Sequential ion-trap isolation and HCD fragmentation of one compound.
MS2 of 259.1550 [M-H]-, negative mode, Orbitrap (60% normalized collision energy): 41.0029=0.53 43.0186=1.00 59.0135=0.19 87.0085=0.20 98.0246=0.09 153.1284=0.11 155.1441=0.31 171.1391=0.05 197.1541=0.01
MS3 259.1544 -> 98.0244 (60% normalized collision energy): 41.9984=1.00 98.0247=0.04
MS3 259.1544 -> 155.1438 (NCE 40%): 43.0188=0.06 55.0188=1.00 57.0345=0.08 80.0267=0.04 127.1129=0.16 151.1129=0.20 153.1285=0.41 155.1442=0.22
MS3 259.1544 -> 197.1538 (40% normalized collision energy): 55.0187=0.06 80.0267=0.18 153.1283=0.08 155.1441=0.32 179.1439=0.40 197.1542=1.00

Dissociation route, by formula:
C13H23O5- -(C3H4O4)-> C10H19O-
C13H23O5- -(CH2O3)-> C12H21O2-
- What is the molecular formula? C13H24O5
- Ontology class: Hydroxy acids and derivatives / Medium-chain hydroxy acids and derivatives
- Inferred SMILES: CCCCCCCCC(C(=O)O)C(O)CC(=O)O
- Assigned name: 3-hydroxy-2-octylpentanedioic acid
